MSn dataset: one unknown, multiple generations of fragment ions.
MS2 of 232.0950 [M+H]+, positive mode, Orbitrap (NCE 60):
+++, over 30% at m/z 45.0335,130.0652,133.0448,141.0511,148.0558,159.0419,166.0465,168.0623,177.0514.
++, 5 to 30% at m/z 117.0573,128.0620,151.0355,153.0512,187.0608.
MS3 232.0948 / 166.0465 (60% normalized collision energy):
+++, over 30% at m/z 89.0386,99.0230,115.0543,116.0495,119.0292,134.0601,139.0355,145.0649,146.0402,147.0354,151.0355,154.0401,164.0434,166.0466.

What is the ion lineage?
C11H13F3NO+, minus C2H7FO gives C9H6F2N+
{"formula": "C11H12F3NO", "name": "Flumexadol", "smiles": "c1ccc(C2CNCCO2)cc1C(F)(F)F"}
